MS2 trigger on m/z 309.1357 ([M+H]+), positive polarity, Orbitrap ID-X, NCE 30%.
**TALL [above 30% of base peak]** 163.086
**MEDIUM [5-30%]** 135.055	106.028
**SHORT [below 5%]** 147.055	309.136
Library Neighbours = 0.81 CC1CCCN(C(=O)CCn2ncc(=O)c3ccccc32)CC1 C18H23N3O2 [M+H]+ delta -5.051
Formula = C17H16N4O2
Smiles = O=C(NCCCn1cnc2ccccc2c1=O)c1ccncc1
